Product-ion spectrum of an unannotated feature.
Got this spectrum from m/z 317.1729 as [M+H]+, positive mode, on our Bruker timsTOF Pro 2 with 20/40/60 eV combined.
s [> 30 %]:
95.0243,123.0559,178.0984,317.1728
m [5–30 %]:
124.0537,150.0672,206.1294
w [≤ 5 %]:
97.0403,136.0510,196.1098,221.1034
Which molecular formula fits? C15H20N6O2. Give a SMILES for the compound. CCn1cc(C(=O)NC2CCCN(c3ncc[nH]c3=O)C2)cn1.
